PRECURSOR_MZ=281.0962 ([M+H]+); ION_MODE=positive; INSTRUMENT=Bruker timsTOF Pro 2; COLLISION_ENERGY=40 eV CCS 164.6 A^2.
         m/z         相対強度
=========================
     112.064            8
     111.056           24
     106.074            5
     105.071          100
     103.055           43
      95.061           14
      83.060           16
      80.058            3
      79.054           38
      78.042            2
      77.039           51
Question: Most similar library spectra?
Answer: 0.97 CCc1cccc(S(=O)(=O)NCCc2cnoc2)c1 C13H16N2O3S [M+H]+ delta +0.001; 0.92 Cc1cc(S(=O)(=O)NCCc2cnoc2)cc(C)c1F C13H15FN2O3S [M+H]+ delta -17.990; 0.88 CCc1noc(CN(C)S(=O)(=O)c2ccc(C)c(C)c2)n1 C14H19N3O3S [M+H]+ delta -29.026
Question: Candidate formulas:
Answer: C13H14ClFN4 (-0.6 ppm), C8H11F3N6O2 (-2.3 ppm), C13H16N2O3S (+2.7 ppm), C8H16F4N2O2S (+7.4 ppm); 34 CHNOPSFCl formulas within 10 ppm
Question: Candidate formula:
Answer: C13H16N2O3S
Question: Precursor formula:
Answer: C13H17N2O3S+
Question: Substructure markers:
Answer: 77.039 = phenyl
Question: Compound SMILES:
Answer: CCc1ccccc1S(=O)(=O)NCCc1cnoc1
